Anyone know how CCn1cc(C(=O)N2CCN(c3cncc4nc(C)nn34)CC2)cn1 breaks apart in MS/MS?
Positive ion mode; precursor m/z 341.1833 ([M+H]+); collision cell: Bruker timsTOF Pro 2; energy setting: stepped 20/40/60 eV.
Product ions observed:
strong, over 30%: 95.024 [C4H3N2O+]; 123.056 [C6H7N2O+]; 341.184 [C16H21N8O+]. medium, 5 to 30%: 164.082 [C8H10N3O+]; 192.114 [C10H14N3O+].
